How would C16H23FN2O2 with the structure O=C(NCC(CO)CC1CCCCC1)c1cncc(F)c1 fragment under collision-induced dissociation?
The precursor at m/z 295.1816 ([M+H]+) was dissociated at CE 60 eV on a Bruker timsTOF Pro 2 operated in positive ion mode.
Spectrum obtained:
strong (>30%): 96.0247 98.0403
medium (5-30%): 124.0196 76.0188 126.0355 141.0461 78.0344 71.0294 79.0548
weak (<5%): 81.0700
Collision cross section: 182.8
